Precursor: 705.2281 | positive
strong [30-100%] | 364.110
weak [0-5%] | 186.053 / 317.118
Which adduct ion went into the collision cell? [2M+Na]+
Formula: C18H19N3O2S
State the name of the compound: N-[3-({imidazo[1,2-a]pyridin-2-yl}methoxy)phenyl]-2-(methylsulfanyl)propanamide
Suggested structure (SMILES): CSC(C)C(=O)Nc1cccc(OCc2cn3ccccc3n2)c1
Instrument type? Bruker timsTOF Pro 2
Energy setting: stepped 20/40/60 eV
Collision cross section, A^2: 252.4
